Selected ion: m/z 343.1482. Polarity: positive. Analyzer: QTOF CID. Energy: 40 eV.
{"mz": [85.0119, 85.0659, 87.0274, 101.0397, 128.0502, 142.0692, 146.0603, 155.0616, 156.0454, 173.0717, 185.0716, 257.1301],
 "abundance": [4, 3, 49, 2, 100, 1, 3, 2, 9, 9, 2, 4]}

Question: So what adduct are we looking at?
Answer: [M+H]+
Question: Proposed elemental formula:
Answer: C19H22N2O2S
Question: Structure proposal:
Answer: O=C(c1ccc2ccccc2n1)N(CC1CCCO1)C1CCSC1
Question: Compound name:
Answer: N-[(oxolan-2-yl)methyl]-N-(thiolan-3-yl)quinoline-2-carboxamide
